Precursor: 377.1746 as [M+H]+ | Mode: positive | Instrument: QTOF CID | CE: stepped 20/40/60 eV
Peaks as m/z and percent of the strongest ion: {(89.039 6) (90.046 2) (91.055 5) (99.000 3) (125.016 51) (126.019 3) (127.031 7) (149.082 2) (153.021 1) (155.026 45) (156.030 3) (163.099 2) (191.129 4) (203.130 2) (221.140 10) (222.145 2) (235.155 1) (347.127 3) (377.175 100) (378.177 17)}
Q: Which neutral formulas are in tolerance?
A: C19H25ClN4O2 (+1.9 ppm), C19H24F4O3 (+3.1 ppm), C17H29O7P (+5.9 ppm), C11H22FN10O2P (+6.5 ppm), C16H29ClN4O2S (-7.0 ppm); 95 CHNOPSFCl formulas within 10 ppm
Q: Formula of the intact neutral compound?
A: C19H25ClN4O2
Q: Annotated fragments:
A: 221.140 C11H17N4O+, 155.026 C8H8ClO+, 125.016 C7H6Cl+
Q: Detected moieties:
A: alcohol; methoxy; benzene ring; piperidine; pyrimidine; aryl chloride
Q: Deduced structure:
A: COc1ccc(Cl)cc1CN(C)c1cc(N2CCCC(CO)C2)ncn1
